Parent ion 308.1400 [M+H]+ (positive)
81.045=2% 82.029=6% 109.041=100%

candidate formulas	C11H22F4NO2P (+1.0 ppm), C18H17N3O2 (+2.1 ppm), C12H19F2N3O4 (-5.3 ppm); 31 CHNOPSFCl formulas within 10 ppm
formula	C18H17N3O2
smiles	Cc1ccc(Oc2ccccc2NC(=O)c2cnn(C)c2)cc1
instrument	Bruker timsTOF Pro 2
collision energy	60 eV
ccs	175.6
